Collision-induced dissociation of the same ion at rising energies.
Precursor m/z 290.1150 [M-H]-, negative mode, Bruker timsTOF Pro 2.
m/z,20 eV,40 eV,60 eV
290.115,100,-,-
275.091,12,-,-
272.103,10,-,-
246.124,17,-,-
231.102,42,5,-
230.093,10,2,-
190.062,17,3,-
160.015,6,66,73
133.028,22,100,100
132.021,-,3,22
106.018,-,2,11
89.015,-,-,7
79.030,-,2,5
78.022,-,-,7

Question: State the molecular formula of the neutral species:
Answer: C14H17N3O4
Question: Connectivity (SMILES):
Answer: C(=O)(CC(C)(C)CC(=O)O)Nc1cnc2onc(C)c2c1
Question: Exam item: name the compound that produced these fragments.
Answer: 3,3-dimethyl-4-({3-methyl-[1,2]oxazolo[5,4-b]pyridin-5-yl}carbamoyl)butanoic acid
